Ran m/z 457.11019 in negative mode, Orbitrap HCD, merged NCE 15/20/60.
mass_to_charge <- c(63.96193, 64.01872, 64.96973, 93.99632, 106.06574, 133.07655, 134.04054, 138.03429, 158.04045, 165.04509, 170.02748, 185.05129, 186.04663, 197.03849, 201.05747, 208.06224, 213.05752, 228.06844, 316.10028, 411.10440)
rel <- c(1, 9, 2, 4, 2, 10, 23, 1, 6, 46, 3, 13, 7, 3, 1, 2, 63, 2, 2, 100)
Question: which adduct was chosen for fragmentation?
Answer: [M+HCOO]-
Question: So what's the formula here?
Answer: C19H17FN6O2S
Question: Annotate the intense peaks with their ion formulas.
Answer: 411.10440 C19H16FN6O2S-, 93.99632 CH4NO2S-
Question: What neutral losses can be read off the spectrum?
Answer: CH2O2 (formic acid from the adduct) to 411.10440
Question: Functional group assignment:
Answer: sulfonamide; benzene ring; aryl fluoride
Question: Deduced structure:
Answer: CNS(=O)(=O)c1ccc(CNc2ccc3nnc(-c4ccccc4F)n3n2)cc1
